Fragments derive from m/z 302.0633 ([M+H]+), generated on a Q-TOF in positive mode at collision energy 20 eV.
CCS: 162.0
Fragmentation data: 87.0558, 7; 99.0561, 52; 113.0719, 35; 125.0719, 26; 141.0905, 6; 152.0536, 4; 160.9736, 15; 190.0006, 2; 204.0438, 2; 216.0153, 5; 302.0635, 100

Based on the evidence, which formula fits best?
C11H15N3O3S2
Peak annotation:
160.9736 C5H5O2S2+, 125.0719 C6H9N2O+, 113.0719 C5H9N2O+, 99.0561 C4H7N2O+, 87.0558 C3H7N2O+
Structure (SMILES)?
Cc1ccc(S(=O)(=O)N2CC(N3CCNC3=O)C2)s1
